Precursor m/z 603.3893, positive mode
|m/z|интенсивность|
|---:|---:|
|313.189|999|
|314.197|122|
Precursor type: [2M+Na]+. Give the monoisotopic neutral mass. 290.1994. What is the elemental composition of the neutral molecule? C17H26N2O2. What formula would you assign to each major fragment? 313.189 C17H26N2NaO2+. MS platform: Bruker timsTOF Pro 2. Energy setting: 60 eV. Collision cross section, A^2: 255.2.
